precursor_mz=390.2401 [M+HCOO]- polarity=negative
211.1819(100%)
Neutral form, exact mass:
345.2416
Composition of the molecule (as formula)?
C20H31N3O2
Molecular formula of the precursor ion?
C21H32N3O4-
Q: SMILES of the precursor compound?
CC(C)CC1(CNC(=O)CNC(=O)NCc2ccccc2)CCCC1
MS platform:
Bruker timsTOF Pro 2
Energy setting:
60 eV
Collision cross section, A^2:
195.9
